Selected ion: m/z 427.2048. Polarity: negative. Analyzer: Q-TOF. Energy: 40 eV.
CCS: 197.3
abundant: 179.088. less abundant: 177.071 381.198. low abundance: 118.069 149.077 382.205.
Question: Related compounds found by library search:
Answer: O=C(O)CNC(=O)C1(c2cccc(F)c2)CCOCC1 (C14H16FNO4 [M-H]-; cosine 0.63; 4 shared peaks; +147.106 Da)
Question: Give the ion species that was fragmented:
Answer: [M+HCOO]-
Question: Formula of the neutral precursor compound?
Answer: C23H27FN2O2
Question: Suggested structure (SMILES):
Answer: CC(CNC(=O)C1(c2ccc(F)cc2)CCOCC1)N1CCc2ccccc21
